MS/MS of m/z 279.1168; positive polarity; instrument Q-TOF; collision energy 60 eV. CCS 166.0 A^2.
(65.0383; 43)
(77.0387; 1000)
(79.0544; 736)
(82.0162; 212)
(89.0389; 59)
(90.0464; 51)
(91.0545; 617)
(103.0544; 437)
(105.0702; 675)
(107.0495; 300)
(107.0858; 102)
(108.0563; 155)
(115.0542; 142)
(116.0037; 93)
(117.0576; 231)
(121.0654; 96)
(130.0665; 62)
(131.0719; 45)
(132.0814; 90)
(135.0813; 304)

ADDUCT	[M+H]+
CANDIDATE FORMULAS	C14H15F5 (+0.5 ppm), C14H18N2O2S (+2.2 ppm), C11H16F2N2O4 (+6.1 ppm), C15H19O3P (+8.4 ppm); 28 CHNOPSFCl formulas within 10 ppm
FORMULA	C14H18N2O2S
FRAGMENTS	105.0702 C8H9+; 103.0544 C8H7+; 91.0545 C7H7+; 79.0544 C6H7+; 77.0387 C6H5+
GROUPS	thioether, benzene ring
SMILES	CCCSc1nnc(COc2cc(C)ccc2C)o1
